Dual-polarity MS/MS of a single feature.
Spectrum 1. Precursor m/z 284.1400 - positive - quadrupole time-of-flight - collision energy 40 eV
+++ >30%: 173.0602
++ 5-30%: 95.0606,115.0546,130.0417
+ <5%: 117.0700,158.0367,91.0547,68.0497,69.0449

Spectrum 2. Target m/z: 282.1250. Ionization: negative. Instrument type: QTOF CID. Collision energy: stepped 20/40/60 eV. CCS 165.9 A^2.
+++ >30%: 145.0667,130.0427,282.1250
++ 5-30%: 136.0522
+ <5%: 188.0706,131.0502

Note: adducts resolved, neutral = 283.1327 from 284.1400 as [M+H]+, 283.1323 from 282.1250 as [M-H]-.
- Molecular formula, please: C16H17N3O2
- Formula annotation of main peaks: from the [M-H]- precursor, 145.0667 C10H9O-, 136.0522 C6H6N3O-
- Please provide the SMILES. CCc1ccc2occ(C(=O)NCCc3cn[nH]c3)c2c1
- Name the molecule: 5-ethyl-N-[2-(1H-pyrazol-4-yl)ethyl]-1-benzofuran-3-carboxamide
